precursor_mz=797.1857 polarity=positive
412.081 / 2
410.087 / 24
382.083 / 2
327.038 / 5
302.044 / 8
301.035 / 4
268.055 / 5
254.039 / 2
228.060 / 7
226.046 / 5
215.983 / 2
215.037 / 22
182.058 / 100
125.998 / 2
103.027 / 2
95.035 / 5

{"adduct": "[2M+Na]+", "formula": "C15H16F3N5O2S", "smiles": "CN(Cc1ccccc1OC(F)(F)F)C(=O)CSc1nnnn1C1CC1", "name": "2-[(1-cyclopropyl-1H-1,2,3,4-tetrazol-5-yl)sulfanyl]-N-methyl-N-{[2-(trifluoromethoxy)phenyl]methyl}acetamide", "instrument": "Bruker timsTOF Pro 2", "collision_energy": "60 eV", "ccs": "266.2"}
